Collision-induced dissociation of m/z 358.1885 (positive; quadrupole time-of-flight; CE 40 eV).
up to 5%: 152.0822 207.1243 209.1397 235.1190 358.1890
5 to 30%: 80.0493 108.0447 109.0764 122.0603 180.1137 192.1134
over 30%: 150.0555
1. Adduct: [M+H]+
2. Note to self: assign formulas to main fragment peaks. 235.1190 C11H15N4O2+; 192.1134 C10H14N3O+; 180.1137 C9H14N3O+; 150.0555 C8H8NO2+; 122.0603 C7H8NO+; 109.0764 C6H9N2+; 108.0447 C6H6NO+; 80.0493 C5H6N+
3. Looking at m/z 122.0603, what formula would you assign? C7H8NO+
4. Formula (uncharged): C18H23N5O3
5. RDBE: 10
6. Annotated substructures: amide, phenol, aniline nitrogen, pyrrolidine, pyrimidine
7. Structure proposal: Cc1oc(C2CC2)nc1C(=O)N1CCC(c2cc(O)nc(N(C)C)n2)C1
8. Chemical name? 6-[1-(2-cyclopropyl-5-methyl-1,3-oxazole-4-carbonyl)pyrrolidin-3-yl]-2-(dimethylamino)pyrimidin-4-ol
